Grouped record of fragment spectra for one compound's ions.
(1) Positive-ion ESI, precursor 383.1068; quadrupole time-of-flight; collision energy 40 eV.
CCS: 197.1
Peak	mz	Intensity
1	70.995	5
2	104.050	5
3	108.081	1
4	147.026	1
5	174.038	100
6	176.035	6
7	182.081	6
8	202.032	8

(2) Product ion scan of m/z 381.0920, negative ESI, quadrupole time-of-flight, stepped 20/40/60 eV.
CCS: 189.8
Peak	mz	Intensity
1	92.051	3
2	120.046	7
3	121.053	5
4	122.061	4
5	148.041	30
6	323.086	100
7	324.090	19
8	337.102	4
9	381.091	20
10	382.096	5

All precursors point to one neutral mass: 382.0995 from 383.1068 as [M+H]+, 382.0993 from 381.0920 as [M-H]-.
formula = C20H18N2O4S
fragments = from the [M-H]- precursor, 323.086 C18H15N2O2S-, 148.041 C8H6NO2-, 122.061 C7H8NO-, 121.053 C7H7NO-, 120.046 C7H6NO-
smiles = Cc1cc(OCC(=O)O)ccc1NC(=O)Cc1csc(-c2ccccc2)n1
